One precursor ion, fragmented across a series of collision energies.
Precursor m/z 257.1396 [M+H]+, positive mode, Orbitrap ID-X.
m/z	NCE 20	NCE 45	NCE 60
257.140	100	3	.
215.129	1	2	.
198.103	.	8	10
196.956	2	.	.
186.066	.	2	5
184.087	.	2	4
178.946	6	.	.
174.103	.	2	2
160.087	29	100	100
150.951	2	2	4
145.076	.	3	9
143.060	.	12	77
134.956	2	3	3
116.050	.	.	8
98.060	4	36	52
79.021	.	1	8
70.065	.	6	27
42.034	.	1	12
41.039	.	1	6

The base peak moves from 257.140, C14H17N4O+, at the lowest energy to 160.087, C9H10N3+, at the highest.
FRAGMENTS	198.103 C12H12N3+; 160.087 C9H10N3+; 143.060 C9H7N2+; 98.060 C5H8NO+; 70.065 C4H8N+; 42.034 C2H4N+
FORMULA	C14H16N4O
SMILES	Cc1ccc2ncnc(NC3CC(=O)N(C)C3)c2c1
